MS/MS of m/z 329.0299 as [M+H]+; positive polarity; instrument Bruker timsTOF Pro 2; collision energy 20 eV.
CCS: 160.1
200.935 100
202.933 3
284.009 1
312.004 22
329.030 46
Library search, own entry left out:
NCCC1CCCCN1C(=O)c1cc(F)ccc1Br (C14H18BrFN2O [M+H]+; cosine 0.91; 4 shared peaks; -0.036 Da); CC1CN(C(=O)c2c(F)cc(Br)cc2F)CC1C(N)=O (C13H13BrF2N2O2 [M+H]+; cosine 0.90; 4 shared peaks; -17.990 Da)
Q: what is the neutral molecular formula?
C13H14BrFN2O2
Write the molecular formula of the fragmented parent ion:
C13H15BrFN2O2+
Putative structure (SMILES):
CC1CN(C(=O)c2ccc(F)cc2Br)CC1C(N)=O
